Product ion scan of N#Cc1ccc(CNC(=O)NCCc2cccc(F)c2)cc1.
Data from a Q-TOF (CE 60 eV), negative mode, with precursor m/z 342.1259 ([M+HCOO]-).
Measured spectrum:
Strong (30-100%): m/z 102.035 [C7H4N-], 109.045 [C7H6F-]
Medium (5-30%): m/z 116.050 [C8H6N-]
Collision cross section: 195.6
